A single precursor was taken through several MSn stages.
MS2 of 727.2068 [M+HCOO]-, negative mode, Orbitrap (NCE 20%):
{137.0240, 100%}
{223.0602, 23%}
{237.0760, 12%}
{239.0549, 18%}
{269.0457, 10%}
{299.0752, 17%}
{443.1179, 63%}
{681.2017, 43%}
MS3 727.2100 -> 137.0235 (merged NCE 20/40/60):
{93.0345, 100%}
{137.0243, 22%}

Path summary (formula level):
C32H39O19- -(C25H34O16)-> C7H5O3-
Question: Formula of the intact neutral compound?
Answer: C31H38O17
Question: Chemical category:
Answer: Phenylpropanoids and polyketides > Cinnamic acids and derivatives > Hydroxycinnamic acids and derivatives
Question: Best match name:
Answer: Tenuifoliside A
Question: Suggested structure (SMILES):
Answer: OC1C(CO)OC(CO)(OC2OC(COC(=O)c3ccc(O)cc3)C(O)C(O)C2O)C1OC(=O)C=Cc1cc(OC)c(OC)c(OC)c1
Question: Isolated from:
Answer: Polygala tenuifolia, Polygala sibirica
